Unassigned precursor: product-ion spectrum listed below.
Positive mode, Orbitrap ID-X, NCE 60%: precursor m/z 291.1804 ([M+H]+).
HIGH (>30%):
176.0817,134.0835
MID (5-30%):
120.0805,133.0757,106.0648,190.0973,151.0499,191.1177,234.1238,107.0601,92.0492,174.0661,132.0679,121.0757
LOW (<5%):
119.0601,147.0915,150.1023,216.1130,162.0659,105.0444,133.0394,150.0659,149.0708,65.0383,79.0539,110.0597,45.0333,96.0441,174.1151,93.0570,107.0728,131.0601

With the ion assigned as [M+H]+, the free molecule has mass 291.1804 - 1.0073 = 290.1731.
7 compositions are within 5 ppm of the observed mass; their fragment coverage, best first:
C15H22N4O2 -4.0 ppm, 100%
C8H19FN10O +1.3 ppm, 80%
C10H23ClN8 -1.0 ppm, 50%
C13H21F3N4 +4.5 ppm, 32%
C10H22F4N4O +0.5 ppm, 3%
m/z 234.1238 -> C12H16N3O2+ (from C15H22N4O2); no match within C8H19FN10O.
Since C15H22N4O2 explains more fragment intensity than any rival, it was chosen (-4.0 ppm, RDBE 7).
Subformula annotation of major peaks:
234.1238 C12H16N3O2+, loss of C3H7N
191.1177 C11H15N2O+, loss of C4H8N2O
190.0973 C10H12N3O+, loss of C5H11NO
176.0817 C9H10N3O+, loss of C6H13NO
134.0835 C8H10N2+, loss of C7H13N2O2
133.0757 C8H9N2+, loss of C7H14N2O2
107.0601 C6H7N2+, loss of C9H16N2O2
What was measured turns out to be CC1CN(c2ccc(CNC(=O)NC3CC3)cn2)CCO1, i.e. C15H22N4O2.
